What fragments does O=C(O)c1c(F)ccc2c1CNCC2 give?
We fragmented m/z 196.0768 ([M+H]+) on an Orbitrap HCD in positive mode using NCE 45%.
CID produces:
strong (>30%) | 196.0767 [C10H11FNO2+], 117.0570 [C8H7N+], 115.0539 [C9H7+], 86.0032
medium (5-30%) | 178.0662 [C10H9FNO+], 160.0556 [C10H7FN+], 151.0789 [C9H10FN+], 150.0711 [C9H9FN+], 137.0633 [C8H8FN+], 135.0601 [C9H8F+], 132.0805 [C9H10N+], 116.0049 [C8HF+], 105.0695 [C8H9+], 103.0539 [C8H7+]
